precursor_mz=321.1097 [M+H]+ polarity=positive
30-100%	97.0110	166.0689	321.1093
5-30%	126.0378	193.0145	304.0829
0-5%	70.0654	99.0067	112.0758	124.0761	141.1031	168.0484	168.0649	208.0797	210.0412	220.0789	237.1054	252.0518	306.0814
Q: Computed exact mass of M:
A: 320.1017
Q: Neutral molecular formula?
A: C16H20N2OS2
Q: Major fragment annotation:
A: 304.0829 C16H18NOS2+, 193.0145 C10H9S2+, 97.0110 C5H5S+
Q: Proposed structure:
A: NC1(CC(=O)N(Cc2cccs2)Cc2cccs2)CCC1
Q: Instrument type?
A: Bruker timsTOF Pro 2
Q: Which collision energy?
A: 20 eV
Q: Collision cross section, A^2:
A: 174.7
